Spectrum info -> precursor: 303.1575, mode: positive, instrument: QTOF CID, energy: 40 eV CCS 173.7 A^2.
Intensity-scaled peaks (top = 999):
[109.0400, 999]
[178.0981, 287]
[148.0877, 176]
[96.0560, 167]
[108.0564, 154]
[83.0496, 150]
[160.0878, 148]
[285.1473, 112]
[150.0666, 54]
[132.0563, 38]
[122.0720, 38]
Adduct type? [M+H]+. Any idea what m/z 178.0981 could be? C9H12N3O+. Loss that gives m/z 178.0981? C5H7N3O. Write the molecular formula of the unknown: C14H18N6O2. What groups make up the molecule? amide, aniline nitrogen, pyrazole, pyrimidine. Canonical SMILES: Cn1ccc(C(=O)NC2CCOCC2Nc2ccncn2)n1.
